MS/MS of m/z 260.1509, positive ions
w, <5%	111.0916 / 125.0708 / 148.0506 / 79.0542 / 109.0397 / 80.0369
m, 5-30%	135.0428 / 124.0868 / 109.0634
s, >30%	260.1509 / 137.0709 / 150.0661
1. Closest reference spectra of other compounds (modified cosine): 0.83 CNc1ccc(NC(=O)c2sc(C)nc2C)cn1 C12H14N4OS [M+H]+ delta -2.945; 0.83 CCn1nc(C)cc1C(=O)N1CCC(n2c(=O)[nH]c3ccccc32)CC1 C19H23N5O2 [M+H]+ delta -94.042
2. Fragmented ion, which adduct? [M+H]+
3. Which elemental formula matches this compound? C13H17N5O
4. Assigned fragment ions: 150.0661 C7H8N3O+, 137.0709 C7H9N2O+, 135.0428 C6H5N3O+
5. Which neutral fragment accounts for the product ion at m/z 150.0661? C6H10N2
6. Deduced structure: CNc1ccc(NC(=O)c2c(C)nn(C)c2C)cn1
7. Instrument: Orbitrap ID-X
8. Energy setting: NCE 20/45/60 merged
